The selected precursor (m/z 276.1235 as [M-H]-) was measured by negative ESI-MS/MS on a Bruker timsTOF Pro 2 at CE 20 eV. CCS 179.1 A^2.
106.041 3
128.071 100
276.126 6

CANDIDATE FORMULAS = C15H19NO4 (-2.3 ppm), C8H16F5N5 (-6.5 ppm), C11H15N7O2 (+7.4 ppm), C11H23N3OS2 (+9.1 ppm), C13H24FNS2 (-9.5 ppm); 17 CHNOPSFCl formulas within 10 ppm
FORMULA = C15H19NO4
SMILES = COc1ccc(CC(=O)N2CCC(C)(C(=O)O)C2)cc1
